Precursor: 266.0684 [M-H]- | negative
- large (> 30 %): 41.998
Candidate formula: C13H9N5O2
Identify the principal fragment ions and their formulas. 41.998 CNO-
Precursor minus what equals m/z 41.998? C12H8N4O
Identify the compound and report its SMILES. O=C(Nc1ccccc1)c1nc(-c2ccncn2)no1
Instrument: Orbitrap ID-X
CE: NCE 60
